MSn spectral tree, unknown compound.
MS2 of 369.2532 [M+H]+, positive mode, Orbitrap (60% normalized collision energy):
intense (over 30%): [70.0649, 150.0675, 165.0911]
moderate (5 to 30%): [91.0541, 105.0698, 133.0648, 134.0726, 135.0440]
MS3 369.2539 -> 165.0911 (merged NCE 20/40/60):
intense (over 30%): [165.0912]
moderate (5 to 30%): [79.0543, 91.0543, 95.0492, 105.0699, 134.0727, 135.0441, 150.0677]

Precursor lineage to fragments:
C23H33N2O2+ -(C13H20N2)-> C10H13O2+
FORMULA: C23H32N2O2
NAME: Cutamesine
SMILES: COc1ccc(CCN2CCN(CCCc3ccccc3)CC2)cc1OC
